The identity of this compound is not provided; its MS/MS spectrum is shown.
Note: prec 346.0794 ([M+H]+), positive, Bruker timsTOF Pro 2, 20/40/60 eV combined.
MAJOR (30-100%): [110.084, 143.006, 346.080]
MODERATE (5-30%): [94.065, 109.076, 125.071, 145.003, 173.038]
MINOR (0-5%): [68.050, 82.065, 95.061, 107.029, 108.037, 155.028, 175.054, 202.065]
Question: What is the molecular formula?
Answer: C14H17ClFN3O2S
Question: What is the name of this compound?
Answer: N-[(2-chloro-4-fluorophenyl)methyl]-N,1,3,5-tetramethyl-1H-pyrazole-4-sulfonamide
Question: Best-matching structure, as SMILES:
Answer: c1(C)c(S(=O)(=O)N(C)Cc2ccc(F)cc2Cl)c(C)nn1C
